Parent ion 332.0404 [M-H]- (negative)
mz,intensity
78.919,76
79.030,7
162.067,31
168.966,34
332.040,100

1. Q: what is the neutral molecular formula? C15H16BrN3O
2. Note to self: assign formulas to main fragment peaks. 168.966 C7H6Br-; 162.067 C8H8N3O-; 78.919 Br-
3. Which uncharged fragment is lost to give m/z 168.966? C8H9N3O
4. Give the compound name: N-[1-(4-bromophenyl)-2-methylpropan-2-yl]pyridazine-4-carboxamide
5. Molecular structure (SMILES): CC(C)(Cc1ccc(Br)cc1)NC(=O)c1ccnnc1
6. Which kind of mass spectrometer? Bruker timsTOF Pro 2
7. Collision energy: 20/40/60 eV combined
8. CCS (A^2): 170.5
